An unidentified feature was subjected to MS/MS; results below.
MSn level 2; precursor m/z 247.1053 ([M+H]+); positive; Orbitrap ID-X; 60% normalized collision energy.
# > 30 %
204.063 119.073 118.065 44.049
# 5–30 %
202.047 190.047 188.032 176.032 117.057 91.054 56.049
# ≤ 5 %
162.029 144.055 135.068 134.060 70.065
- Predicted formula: C11H13F3N2O
- Which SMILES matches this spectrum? FC(F)(F)Oc1ccc(N2CCNCC2)cc1
